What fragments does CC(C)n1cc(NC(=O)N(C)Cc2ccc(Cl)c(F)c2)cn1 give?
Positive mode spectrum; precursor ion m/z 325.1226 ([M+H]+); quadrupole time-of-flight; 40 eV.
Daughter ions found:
S [>30%] at m/z 110.0354 [C4H4N3O+],143.0063 [C7H5ClF+].
M [5-30%] at m/z 152.0826 [C7H10N3O+].
W [<5%] at m/z 82.0405.
